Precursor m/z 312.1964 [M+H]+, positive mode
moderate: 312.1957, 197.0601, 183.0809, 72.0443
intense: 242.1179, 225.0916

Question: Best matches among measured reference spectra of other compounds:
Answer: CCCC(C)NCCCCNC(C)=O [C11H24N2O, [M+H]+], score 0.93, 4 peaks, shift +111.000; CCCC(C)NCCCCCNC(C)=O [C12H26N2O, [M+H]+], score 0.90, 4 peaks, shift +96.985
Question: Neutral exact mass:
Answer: 311.1885
Question: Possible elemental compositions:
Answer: C12H27ClFN5O (+1.0 ppm), C20H25NO2 (+1.9 ppm), C9H25N7O5 (-8.3 ppm), C13H30NO5P (+9.5 ppm); 22 CHNOPSFCl formulas within 10 ppm
Question: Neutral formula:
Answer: C20H25NO2
Question: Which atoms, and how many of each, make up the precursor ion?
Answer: C20H26NO2+
Question: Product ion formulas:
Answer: 242.1179 C15H16NO2+; 225.0916 C15H13O2+; 183.0809 C13H11O+; 72.0443 C3H6NO+
Question: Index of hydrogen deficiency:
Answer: 9
Question: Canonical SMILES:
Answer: C(C)C(C)(C)NC(=O)CCOc1ccccc1-c1ccccc1
Question: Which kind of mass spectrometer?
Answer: Bruker timsTOF Pro 2
Question: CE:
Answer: 20 eV
Question: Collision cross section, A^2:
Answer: 176.4
